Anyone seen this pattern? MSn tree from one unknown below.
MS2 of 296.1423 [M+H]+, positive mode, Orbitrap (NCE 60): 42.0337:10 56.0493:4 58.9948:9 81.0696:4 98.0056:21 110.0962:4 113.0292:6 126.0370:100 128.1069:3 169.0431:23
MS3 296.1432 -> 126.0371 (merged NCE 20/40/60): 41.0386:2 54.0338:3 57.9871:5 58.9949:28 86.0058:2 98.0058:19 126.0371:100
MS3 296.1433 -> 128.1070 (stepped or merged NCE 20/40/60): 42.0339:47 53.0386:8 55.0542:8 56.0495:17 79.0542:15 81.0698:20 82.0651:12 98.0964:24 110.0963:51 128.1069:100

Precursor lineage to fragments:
C14H22N3O2S+ -(C8H14N2O2)-> C6H8NS+
C14H22N3O2S+ -(C7H8N2OS)-> C7H14NO+
Question: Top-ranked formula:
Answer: C14H21N3O2S
Question: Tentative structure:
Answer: C1CN(C(=O)NCC(C)c2nccs2)CCC12CCO2
